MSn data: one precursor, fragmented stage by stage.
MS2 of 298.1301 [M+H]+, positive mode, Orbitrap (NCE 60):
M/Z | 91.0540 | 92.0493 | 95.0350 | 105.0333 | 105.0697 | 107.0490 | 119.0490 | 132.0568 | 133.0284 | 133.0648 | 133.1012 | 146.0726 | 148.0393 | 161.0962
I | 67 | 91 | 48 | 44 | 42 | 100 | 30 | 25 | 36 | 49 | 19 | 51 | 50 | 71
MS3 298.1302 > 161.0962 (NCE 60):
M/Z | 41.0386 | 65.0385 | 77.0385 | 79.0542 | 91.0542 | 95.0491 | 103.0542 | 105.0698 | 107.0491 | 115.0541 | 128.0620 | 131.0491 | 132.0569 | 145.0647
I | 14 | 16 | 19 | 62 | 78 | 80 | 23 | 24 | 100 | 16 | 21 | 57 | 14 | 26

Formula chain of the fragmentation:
C15H16N5O2+ -(C4H3N5O)-> C11H13O+
Formula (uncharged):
C15H15N5O2
Annotation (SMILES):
CC1(C)CC(c2nc(-c3ncn[nH]3)no2)c2ccccc2O1
